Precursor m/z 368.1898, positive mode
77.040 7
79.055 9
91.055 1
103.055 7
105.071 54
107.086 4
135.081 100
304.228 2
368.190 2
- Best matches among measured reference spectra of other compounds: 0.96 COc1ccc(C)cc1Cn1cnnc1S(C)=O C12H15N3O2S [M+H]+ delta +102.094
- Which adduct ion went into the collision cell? [M+H]+
- Candidate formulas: C19H29NO4S (+2.2 ppm), C16H28ClF2N3O2 (-3.5 ppm), C17H26FN5OS (-4.6 ppm), C12H26FN7O3S (+6.4 ppm), C15H31FN3O2PS (-9.1 ppm); 48 CHNOPSFCl formulas within 10 ppm
- What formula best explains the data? C19H29NO4S
- MS2 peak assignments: 135.081 C9H11O+, 105.071 C8H9+, 79.055 C6H7+
- What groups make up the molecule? amide, sulfone, methoxy, benzene ring
- Structural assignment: COc1ccc(C)cc1CS(=O)(=O)CC(=O)N(C)C1CCCCC1C
- Which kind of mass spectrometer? Bruker timsTOF Pro 2
- Which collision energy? stepped 20/40/60 eV
- CCS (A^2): 184.2
